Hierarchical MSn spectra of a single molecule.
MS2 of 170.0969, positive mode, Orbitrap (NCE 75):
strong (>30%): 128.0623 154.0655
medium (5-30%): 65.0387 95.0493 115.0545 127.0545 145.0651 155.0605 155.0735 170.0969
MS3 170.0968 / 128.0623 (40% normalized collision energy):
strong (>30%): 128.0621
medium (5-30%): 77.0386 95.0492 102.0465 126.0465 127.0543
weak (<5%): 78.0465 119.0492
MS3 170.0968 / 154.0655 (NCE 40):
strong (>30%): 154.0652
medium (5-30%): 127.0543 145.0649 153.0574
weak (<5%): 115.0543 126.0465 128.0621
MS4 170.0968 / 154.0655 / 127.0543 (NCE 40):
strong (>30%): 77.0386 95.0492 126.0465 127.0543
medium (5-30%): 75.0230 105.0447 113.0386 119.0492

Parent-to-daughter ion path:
C12H12N+, minus C2H4N gives C10H8+
C12H12N+, minus CH4 gives C11H8N+, minus CHN gives C10H7+
{"adduct": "[M]+", "formula": "C12H12N+", "smiles": "C[n+]1ccc(-c2ccccc2)cc1", "name": "Cyperquat"}
